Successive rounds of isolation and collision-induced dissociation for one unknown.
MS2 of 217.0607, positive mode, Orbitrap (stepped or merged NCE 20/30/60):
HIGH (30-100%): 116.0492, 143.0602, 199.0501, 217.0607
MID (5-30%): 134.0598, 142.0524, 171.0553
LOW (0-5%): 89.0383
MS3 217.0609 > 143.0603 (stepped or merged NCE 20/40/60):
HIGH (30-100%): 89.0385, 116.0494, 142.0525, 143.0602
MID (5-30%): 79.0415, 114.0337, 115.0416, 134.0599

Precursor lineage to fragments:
C11H9N2O3+ -(C2H2O3)-> C9H7N2+
1. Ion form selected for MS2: [M+H]+
2. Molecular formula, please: C11H8N2O3
3. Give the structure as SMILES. O=C(O)c1ccc(-c2cccnc2)[nH]c1=O
